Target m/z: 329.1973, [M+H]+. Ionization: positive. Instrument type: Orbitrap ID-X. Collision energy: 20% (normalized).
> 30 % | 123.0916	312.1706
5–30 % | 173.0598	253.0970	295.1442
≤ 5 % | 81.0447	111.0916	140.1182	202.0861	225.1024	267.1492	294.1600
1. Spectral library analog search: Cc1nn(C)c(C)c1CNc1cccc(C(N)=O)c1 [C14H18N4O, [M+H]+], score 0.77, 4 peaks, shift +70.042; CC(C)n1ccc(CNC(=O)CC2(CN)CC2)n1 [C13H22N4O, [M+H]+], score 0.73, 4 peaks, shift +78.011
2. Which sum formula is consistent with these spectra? C18H24N4O2
3. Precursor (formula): C18H25N4O2+
4. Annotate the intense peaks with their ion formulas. 312.1706 C18H22N3O2+; 295.1442 C18H19N2O2+; 253.0970 C15H13N2O2+; 173.0598 C11H9O2+; 123.0916 C7H11N2+
5. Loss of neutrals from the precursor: H3N (ammonia) to 312.1706
6. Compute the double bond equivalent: 9
7. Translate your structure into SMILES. COc1cccc2c1CCC2(N)C(=O)NCc1ccn(C(C)C)n1
